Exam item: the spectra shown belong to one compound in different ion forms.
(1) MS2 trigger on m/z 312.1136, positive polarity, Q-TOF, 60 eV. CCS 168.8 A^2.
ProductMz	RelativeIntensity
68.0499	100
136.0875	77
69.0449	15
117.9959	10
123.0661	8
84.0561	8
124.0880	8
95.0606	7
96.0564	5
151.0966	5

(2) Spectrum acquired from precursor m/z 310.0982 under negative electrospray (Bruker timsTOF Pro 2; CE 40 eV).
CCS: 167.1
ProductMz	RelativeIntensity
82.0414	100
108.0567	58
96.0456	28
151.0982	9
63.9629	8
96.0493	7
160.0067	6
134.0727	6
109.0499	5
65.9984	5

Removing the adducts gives 311.1063 from 312.1136 as [M+H]+; 311.1055 from 310.0982 as [M-H]-.
{"formula": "C12H17N5O3S", "fragments": "from the [M+H]+ precursor, 136.0875 C7H10N3+; 123.0661 C5H7N4+; 117.9959 C3H4NO2S+; 84.0561 C3H6N3+; 68.0499 C4H6N+", "smiles": "Cc1nc2n(n1)CCCC2NS(=O)(=O)c1c(C)noc1C", "name": "3,5-dimethyl-N-{2-methyl-5H,6H,7H,8H-[1,2,4]triazolo[1,5-a]pyridin-8-yl}-1,2-oxazole-4-sulfonamide"}
